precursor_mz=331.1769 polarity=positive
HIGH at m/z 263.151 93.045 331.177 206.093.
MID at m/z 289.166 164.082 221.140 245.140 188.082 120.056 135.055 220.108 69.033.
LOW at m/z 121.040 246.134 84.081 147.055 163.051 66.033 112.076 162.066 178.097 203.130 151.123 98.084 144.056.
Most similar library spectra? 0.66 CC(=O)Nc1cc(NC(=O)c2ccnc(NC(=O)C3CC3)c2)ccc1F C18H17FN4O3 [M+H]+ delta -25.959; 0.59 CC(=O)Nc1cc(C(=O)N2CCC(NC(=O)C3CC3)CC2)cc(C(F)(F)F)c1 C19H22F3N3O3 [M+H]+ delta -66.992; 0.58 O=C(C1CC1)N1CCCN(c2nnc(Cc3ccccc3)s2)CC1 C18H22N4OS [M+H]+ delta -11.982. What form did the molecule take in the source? [M+H]+. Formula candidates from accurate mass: C10H28ClN6O2P (-1.1 ppm), C17H22N4O3 (+1.3 ppm), C13H26F3N2O2P (+3.7 ppm); 39 CHNOPSFCl formulas within 10 ppm. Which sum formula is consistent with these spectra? C17H22N4O3. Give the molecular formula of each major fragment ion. 263.151 C13H19N4O2+, 206.093 C10H12N3O2+, 93.045 C5H5N2+. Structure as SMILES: CC(=O)Nc1cccc(C(=O)N2CCN(C(=O)C3CC3)C(C)C2)n1. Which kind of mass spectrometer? Bruker timsTOF Pro 2. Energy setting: stepped 20/40/60 eV. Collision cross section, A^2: 173.2.
